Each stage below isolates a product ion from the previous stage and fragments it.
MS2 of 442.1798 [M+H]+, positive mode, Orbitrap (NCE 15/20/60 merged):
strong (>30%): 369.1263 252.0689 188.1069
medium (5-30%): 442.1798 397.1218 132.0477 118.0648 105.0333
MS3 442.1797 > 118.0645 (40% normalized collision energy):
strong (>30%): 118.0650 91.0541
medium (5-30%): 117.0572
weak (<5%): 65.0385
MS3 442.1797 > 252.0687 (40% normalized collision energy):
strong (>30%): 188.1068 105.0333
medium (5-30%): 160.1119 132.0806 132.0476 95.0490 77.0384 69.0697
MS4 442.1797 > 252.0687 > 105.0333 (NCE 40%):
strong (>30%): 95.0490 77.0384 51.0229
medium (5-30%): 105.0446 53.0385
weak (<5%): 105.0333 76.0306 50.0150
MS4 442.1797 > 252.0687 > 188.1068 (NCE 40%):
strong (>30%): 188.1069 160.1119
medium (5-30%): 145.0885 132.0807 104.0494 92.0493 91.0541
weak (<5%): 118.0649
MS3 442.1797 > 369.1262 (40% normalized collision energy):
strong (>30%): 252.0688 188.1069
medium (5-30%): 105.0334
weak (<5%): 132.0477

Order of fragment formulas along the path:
C23H28N3O4S+ -(C15H20N2O4S)-> C8H8N+
C23H28N3O4S+ -(C11H14N2O)-> C12H14NO3S+ -(C5H9NO2S)-> C7H5O+
C23H28N3O4S+ -(C3H7NO)-> C20H21N2O3S+
Q: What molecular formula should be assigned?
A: C23H27N3O4S
Q: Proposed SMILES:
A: CCNC(=O)C1Cc2ccccc2N1C(=O)c1ccc(S(=O)(=O)N2CCCCC2)cc1
